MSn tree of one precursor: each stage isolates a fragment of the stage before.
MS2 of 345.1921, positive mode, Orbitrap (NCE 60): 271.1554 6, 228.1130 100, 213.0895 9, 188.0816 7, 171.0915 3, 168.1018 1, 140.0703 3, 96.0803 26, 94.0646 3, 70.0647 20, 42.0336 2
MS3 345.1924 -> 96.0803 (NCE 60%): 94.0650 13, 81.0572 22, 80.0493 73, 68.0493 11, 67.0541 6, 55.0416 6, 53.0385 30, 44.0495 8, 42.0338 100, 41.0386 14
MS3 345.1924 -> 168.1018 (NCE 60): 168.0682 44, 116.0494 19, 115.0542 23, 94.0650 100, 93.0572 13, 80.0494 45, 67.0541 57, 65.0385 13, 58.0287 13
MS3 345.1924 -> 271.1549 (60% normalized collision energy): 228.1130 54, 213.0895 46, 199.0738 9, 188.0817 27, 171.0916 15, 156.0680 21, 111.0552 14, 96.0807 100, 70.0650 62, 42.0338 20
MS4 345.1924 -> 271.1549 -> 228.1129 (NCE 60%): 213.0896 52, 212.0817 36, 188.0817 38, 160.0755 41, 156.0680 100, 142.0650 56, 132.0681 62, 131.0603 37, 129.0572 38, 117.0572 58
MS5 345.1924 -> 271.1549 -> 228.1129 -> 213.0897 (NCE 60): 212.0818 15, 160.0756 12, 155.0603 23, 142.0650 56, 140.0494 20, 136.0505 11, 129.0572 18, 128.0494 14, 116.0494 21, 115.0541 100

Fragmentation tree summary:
C18H25N4O3+ -(C12H15N3O3)-> C6H10N+
C18H25N4O3+ -(C9H11N3O)-> C9H14NO2+
C18H25N4O3+ -(C3H6O2)-> C15H19N4O+ -(C2H5N)-> C13H14N3O+ -(CH3)-> C12H11N3O+
1. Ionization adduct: [M+H]+
2. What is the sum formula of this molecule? C18H24N4O3
3. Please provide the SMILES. CCOC(=O)CN1CCC(c2nn(C)c(=O)n2-c2ccccc2)CC1
